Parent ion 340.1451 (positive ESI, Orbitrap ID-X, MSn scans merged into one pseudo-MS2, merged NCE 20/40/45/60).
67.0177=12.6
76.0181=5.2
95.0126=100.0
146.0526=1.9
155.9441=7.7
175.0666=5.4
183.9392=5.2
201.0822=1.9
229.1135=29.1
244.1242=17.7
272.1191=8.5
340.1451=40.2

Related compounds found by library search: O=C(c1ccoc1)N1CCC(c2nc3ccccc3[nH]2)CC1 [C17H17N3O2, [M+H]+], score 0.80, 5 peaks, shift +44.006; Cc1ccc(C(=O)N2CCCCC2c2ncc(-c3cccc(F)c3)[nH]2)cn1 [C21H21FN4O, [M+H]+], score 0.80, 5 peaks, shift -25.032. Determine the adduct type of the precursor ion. [M+H]+. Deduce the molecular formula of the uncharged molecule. C19H18FN3O2. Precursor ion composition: C19H19FN3O2+. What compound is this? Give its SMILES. O=C(c1ccoc1)N1CCCC(c2cc(-c3ccc(F)cc3)n[nH]2)C1. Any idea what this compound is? 3-[3-(4-FLUOROPHENYL)-1H-PYRAZOL-5-YL]-1-(FURAN-3-CARBONYL)PIPERIDINE.
